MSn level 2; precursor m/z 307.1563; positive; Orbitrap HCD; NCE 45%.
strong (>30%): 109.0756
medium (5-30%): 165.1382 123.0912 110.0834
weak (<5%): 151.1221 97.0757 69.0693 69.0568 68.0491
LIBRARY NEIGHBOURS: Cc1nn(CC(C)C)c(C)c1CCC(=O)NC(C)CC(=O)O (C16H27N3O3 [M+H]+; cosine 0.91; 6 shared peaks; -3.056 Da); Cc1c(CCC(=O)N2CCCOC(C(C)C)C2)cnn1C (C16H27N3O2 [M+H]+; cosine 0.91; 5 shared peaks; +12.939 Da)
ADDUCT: [M+H]+
NEUTRAL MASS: 306.1499
FORMULA: C17H23ClN2O
SMILES: Cc1ccc(OCCCCCc2c(C)n[nH]c2C)c(Cl)c1
NAME: 2-chloro-4-methylphenyl 5-(3,5-dimethyl-1H-pyrazol-4-yl)pentyl ether
